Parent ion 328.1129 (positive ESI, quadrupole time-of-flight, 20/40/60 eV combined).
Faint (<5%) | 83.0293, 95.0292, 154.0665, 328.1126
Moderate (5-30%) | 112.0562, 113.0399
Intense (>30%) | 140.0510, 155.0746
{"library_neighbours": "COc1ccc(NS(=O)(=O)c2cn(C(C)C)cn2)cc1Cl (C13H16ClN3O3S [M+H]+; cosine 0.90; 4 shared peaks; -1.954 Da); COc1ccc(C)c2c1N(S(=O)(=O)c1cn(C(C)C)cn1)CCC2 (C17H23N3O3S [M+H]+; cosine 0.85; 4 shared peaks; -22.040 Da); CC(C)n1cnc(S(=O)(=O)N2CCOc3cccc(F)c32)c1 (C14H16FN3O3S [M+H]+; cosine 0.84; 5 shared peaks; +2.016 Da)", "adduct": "[M+H]+", "formula": "C14H18FN3O3S", "fragments": "140.0510 C7H7FNO+; 113.0399 C6H6FO+; 112.0562 C6H7FN+", "smiles": "O=S(=O)(c1cn(C(C)C)cn1)N(C)c1ccc(F)cc1OC"}
